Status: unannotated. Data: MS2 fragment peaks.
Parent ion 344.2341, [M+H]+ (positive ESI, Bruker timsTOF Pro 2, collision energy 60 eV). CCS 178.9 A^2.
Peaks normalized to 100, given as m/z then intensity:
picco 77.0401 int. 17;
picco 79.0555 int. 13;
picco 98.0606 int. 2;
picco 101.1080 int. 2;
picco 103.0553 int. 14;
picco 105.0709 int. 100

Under [M+H]+, neutral M equals 344.2341 - 1.0073 = 343.2268 Da.
formula_candidates=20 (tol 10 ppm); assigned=C20H29N3O2; error=+2.5 ppm; rdbe=8
Assign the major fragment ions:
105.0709 C8H9+, loss of C12H21N3O2
103.0553 C8H7+, loss of C12H23N3O2
79.0555 C6H7+, loss of C14H23N3O2
77.0401 C6H5+, loss of C14H25N3O2; phenyl
Portions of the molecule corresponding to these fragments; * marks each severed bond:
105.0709 *Cc1ccccc1C
103.0553 *Cc1ccccc1C
79.0555 *c1ccccc1*
77.0401 *c1ccccc1*
Record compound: 6-(2-{4-[(2-methylphenyl)methyl]-1,4-diazepan-1-yl}-2-oxoethyl)piperidin-2-one [C20H29N3O2] Cc1ccccc1CN1CCCN(C(=O)CC2CCCC(=O)N2)CC1
